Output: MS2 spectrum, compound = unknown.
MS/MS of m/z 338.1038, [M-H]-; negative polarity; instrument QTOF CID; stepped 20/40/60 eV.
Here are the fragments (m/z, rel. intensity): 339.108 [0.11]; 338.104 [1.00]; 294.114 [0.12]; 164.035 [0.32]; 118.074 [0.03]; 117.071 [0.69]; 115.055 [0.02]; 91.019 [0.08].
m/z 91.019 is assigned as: C6H3O-
Write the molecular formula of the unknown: C19H17NO5
Identify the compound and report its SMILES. O=C(O)C1CN(C(=O)c2cccc3c2OCO3)CC1c1ccccc1
Which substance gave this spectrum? (3S,4R)-1-(1,3-dioxaindane-4-carbonyl)-4-phenylpyrrolidine-3-carboxylic acid
